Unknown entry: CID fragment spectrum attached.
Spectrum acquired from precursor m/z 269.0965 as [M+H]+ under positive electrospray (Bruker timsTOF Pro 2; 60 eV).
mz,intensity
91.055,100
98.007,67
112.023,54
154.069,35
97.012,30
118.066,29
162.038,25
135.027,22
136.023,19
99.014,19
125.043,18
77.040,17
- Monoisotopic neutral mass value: 268.0882
- Composition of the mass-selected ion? C12H17N2O3S+
- Identify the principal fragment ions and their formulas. 162.038 C9H8NS+; 154.069 C8H12NS+; 136.023 C7H6NS+; 135.027 C8H7S+; 112.023 C5H6NS+; 99.014 C4H5NS+; 98.007 C4H4NS+
- What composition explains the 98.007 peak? C4H4NS+
- How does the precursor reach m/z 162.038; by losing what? C3H9NO3
- What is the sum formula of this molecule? C12H16N2O3S
- double_bond_equivalents: 6
- What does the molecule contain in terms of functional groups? carboxylic acid, amide, thiazole
- Compound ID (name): (2S)-2-[(4-cyclopentyl-1,3-thiazol-5-yl)formamido]propanoic acid
- SMILES: CC(NC(=O)c1scnc1C1CCCC1)C(=O)O
